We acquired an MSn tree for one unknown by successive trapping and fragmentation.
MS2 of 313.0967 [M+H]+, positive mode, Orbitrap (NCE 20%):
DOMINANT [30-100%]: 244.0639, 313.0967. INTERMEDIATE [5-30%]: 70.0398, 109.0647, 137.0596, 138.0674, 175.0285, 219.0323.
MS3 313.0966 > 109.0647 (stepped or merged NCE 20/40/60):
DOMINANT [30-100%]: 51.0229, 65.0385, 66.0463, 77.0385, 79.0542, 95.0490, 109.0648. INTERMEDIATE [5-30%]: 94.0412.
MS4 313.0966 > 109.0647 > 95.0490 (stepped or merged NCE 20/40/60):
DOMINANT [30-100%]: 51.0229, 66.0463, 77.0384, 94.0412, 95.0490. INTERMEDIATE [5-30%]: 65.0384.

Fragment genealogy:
C12H17N4O4S+ -(C5H8N4O3S)-> C7H9O+ -(CH2)-> C6H7O+
FORMULA: C12H16N4O4S
SMILES: COc1ccc(S(=O)(=O)NCCn2cncn2)cc1OC
